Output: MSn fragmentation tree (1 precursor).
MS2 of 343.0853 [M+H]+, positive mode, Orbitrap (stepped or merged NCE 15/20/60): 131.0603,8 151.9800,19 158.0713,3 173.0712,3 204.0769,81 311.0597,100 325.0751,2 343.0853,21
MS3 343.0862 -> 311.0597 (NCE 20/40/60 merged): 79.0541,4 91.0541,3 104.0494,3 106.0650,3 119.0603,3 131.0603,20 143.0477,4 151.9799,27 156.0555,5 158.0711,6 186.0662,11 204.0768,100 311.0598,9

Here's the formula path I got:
C16H15N4O3S+ -(CH4O)-> C15H11N4O2S+
What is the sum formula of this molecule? C16H14N4O3S
Structure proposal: COC(=O)c1sccc1NC(=O)c1ncn(-c2ccc(C)cc2)n1
